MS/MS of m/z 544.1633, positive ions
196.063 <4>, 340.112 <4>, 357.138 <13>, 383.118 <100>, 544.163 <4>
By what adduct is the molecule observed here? [M+H]+
Which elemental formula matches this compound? C26H24F3N5O3S
For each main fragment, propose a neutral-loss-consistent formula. 383.118 C19H19N4O3S+; 357.138 C18H21N4O2S+
What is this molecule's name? PTUPB
Please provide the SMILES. c1(-c2ccccc2)cc(CCCNC(=O)Nc2ccc(C(F)(F)F)cc2)nn1-c1ccc(S(N)(=O)=O)cc1
MS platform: Orbitrap ID-X
Which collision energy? 20% (normalized)
